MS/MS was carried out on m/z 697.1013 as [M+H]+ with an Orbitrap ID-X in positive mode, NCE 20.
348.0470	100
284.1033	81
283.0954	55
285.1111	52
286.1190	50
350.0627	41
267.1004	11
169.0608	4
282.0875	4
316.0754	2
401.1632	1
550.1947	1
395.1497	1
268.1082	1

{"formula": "C30H28N6O6S4", "fragments": "350.0627 C15H16N3O3S2+; 348.0470 C15H14N3O3S2+; 169.0608 C7H9N2O3+", "groups": "lactam; alcohol; aniline nitrogen; benzene ring; piperazine; pyrrolidine", "name": "Chaetocin", "smiles": "CN1C(=O)C23CC4(C56CC78SSC(CO)(C(=O)N7C5Nc5ccccc56)N(C)C8=O)c5ccccc5NC4N2C(=O)C1(CO)SS3", "main_genus": "Chaetomium"}
